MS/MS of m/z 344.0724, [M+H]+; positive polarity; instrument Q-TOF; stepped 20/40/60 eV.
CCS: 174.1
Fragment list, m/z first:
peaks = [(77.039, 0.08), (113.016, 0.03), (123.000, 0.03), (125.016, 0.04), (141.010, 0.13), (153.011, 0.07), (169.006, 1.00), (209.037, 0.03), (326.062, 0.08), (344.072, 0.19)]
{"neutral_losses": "H2O (water) to 326.062", "formula": "C15H18ClNO4S", "smiles": "C=CCN(Cc1cc(C(=O)O)ccc1Cl)C1CCS(=O)(=O)C1"}
